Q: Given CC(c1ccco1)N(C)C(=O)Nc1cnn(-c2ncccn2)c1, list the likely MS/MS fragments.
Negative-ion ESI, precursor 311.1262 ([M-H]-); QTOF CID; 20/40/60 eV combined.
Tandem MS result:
(311.123 11) [C15H15N6O2-]
(124.077 100) [C7H10NO-]
(106.066 8) [C7H8N-]
(94.030 15)
(69.034 3) [C4H5O-]
Collision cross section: 181.9
